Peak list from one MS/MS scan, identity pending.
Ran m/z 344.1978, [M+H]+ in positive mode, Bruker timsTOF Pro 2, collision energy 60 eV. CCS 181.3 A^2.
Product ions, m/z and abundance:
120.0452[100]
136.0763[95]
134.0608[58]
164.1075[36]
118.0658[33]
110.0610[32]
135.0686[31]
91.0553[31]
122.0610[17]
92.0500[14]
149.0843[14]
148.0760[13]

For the [M+H]+ case the neutral comes to 344.1978 - 1.0073 = 343.1905 Da.
10 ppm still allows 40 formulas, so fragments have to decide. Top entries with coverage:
C16H26FN3O4 -0.6 ppm, 100%
C12H25N9OS +0.7 ppm, 100%
C19H25N3O3 +2.7 ppm, 100%
C24H25NO -9.0 ppm, 100%
Coverage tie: C19H25N3O3 and C24H25NO. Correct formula C19H25N3O3, mass error +2.7 ppm, RDBE 9.
Taking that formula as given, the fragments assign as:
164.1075 C10H14NO+, loss of C9H12N2O2
136.0763 C8H10NO+, loss of C11H16N2O2
135.0686 C8H9NO+, loss of C11H17N2O2
134.0608 C8H8NO+, loss of C11H18N2O2
120.0452 C7H6NO+, loss of C12H20N2O2
118.0658 C8H8N+, loss of C11H18N2O3
110.0610 C6H8NO+, loss of C13H18N2O2
Bond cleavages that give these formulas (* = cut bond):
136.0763 *N(*)c1ccccc1OCC
135.0686 *N(*)c1ccccc1OCC
134.0608 *N(*)c1ccccc1OCC
110.0610 *Cc1c(C)noc1C
What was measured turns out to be CCOc1ccccc1N1CCN(C(=O)Cc2c(C)noc2C)CC1, i.e. C19H25N3O3.
